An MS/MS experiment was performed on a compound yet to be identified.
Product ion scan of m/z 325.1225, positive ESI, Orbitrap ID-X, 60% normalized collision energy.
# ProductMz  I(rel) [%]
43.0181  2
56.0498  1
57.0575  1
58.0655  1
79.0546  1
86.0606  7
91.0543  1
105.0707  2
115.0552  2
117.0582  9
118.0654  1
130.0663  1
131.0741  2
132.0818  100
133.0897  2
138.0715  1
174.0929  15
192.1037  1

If [M+H]+ is correct, the neutral compound is 325.1225 - 1.0073 = 324.1152 Da.
Of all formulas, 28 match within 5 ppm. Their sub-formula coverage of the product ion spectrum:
C14H18FN4O2P +0.3 ppm, 98%
C13H14F2N6O2 +1.8 ppm, 98%
C15H20N2O4S +2.6 ppm, 98%
Candidates C15H20N2O4S and C13H14F2N6O2 share identical fragment coverage; final call C15H20N2O4S (+2.6 ppm, RDBE 7).
Product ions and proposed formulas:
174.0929 C11H12NO+, loss of C4H9NO3S
132.0818 C9H10N+, loss of C6H11NO4S
117.0582 C8H7N+, loss of C7H14NO4S
86.0606 C4H8NO+, loss of C11H13NO3S
Structural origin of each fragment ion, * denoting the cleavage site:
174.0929 *c1cc2c(cc1C)CCN2C(C)=O
132.0818 *c1cc2c(cc1C)CCN2*
86.0606 *N1CCOCC1
Answer: 1-[5-METHYL-6-(MORPHOLINE-4-SULFONYL)-2,3-DIHYDRO-1H-INDOL-1-YL]ETHAN-1-ONE; C15H20N2O4S; Cc1cc2c(cc1S(=O)(=O)N1CCOCC1)N(C(C)=O)CC2
